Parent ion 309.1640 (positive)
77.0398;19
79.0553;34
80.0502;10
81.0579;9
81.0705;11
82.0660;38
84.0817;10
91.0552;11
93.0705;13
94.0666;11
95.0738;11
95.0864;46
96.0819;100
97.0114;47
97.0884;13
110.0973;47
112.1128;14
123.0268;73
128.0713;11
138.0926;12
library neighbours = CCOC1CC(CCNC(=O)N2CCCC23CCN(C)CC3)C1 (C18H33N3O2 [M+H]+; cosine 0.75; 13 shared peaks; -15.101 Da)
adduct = [M+H]+
candidate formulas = C16H24N2O2S (+2.8 ppm), C15H26ClFO3 (+4.1 ppm), C14H26FO4P (+4.7 ppm); 26 CHNOPSFCl formulas within 10 ppm
formula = C16H24N2O2S
rdbe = 6
name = rac-4-methoxy-3,3-dimethyl-N-[(1R,2S)-2-(thiophen-3-yl)cyclopropyl]piperidine-1-carboxamide
smiles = COC1CCN(C(=O)NC2CC2c2ccsc2)CC1(C)C
instrument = Bruker timsTOF Pro 2
collision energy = 60 eV
ccs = 169.9
